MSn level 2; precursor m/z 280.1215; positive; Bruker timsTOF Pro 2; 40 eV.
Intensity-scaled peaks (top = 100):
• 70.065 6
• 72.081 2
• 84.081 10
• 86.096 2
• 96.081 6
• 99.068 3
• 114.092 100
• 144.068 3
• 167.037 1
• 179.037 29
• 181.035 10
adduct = [M+H]+
formula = C14H18ClN3O
groups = tertiary amine, benzene ring, morpholine, imidazole, aryl chloride
smiles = CC1CN(Cc2nc3cc(Cl)ccc3n2C)CCO1
